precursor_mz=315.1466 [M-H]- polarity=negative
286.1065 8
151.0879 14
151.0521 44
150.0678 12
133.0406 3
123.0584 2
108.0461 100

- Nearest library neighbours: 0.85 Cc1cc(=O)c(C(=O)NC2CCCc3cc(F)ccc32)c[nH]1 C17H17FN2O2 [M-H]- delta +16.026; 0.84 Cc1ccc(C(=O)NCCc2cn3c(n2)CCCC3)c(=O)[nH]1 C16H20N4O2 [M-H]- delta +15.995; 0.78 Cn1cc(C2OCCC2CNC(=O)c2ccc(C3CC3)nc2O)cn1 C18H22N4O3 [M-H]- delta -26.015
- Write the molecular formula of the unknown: C16H20N4O3
- Fragment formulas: 286.1065 C14H14N4O3-, 151.0879 C8H11N2O-, 151.0521 C7H7N2O2-, 150.0678 C7H8N3O-, 133.0406 C7H5N2O-, 108.0461 C6H6NO-
- Functional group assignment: amide; pyridine
- Structure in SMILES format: CCc1n[nH]c(=O)c(CNC(=O)c2cc(C)cc(O)n2)c1CC
- Instrument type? Bruker timsTOF Pro 2
- Energy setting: 40 eV
- Collision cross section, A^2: 182.3
